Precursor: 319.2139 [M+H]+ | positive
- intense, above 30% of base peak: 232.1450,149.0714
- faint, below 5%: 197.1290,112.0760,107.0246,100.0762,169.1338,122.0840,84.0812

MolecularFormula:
C17H26N4O2
Ion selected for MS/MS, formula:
C17H27N4O2+
Label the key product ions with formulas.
232.1450 C13H18N3O+, 149.0714 C8H9N2O+
Proposed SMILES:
O=C(c1cnc2n1CCCC2)N1CCCC1CN1CCOCC1
MS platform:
Bruker timsTOF Pro 2
Collision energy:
40 eV
